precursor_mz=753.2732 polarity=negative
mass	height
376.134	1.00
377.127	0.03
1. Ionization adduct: [2M-H]-
2. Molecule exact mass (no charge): 377.1409
3. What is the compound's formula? C18H23N3O4S
4. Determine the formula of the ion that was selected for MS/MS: C36H45N6O8S2-
5. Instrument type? Bruker timsTOF Pro 2
6. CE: 20 eV
7. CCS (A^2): 276.0
